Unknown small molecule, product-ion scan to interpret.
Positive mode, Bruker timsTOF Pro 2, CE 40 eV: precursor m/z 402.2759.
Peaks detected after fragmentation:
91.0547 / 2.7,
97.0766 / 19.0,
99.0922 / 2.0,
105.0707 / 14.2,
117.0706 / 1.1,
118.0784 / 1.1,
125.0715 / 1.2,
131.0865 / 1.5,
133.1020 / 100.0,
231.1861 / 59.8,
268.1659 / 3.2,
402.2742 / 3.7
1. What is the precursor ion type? [M+H]+
2. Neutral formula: C23H35N3O3
3. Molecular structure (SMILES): C1CN(C(=O)CN2CCN(Cc3ccc(C(C)C)cc3)CC2)CCC1C(=O)OC
